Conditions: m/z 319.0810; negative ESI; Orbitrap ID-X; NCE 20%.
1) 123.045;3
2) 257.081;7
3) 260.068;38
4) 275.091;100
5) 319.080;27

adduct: [M-H]-
neutral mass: 320.0896
formula: C16H16O7
fragments: 275.091 C15H15O5-, 260.068 C14H12O5-, 257.081 C15H13O4-
rdbe: 9
class: Benzenoids > Benzene and substituted derivatives > Diphenylethers
groups: carboxylic acid; phenol; alcohol; methoxy; benzene ring
smiles: COc1cc(O)c(Oc2cc(C)cc(O)c2C(=O)O)c(CO)c1
name: barceloneic acid A
